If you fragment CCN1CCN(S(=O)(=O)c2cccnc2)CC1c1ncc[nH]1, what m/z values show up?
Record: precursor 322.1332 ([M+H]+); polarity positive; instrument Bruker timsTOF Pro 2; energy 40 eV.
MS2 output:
# ProductMz|Int.
69.046|5
83.061|9
96.069|7
97.076|4
111.093|100
254.097|6
